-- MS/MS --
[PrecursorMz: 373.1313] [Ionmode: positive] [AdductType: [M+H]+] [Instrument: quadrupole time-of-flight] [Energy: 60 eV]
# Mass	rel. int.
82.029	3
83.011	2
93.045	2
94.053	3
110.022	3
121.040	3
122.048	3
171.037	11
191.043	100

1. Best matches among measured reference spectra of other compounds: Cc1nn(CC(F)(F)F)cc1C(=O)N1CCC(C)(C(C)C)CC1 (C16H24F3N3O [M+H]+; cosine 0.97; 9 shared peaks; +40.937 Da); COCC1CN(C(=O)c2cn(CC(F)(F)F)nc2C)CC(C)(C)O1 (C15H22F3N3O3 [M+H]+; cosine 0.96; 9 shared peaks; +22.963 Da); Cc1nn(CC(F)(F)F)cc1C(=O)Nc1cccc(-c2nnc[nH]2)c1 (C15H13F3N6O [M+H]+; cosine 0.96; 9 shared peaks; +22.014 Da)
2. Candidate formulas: C10H18F6N4O4 (+2.1 ppm), C16H19F3N4OS (+2.3 ppm), C13H20N6O5S (+6.5 ppm); 111 CHNOPSFCl formulas within 10 ppm
3. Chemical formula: C16H19F3N4OS
4. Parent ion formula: C16H20F3N4OS+
5. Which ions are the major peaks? 191.043 C7H6F3N2O+, 171.037 C7H5F2N2O+, 94.053 C5H6N2+, 82.029 C4H4NO+
6. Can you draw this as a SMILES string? Cc1cnc(C2CCN(C(=O)c3cn(CC(F)(F)F)nc3C)CC2)s1
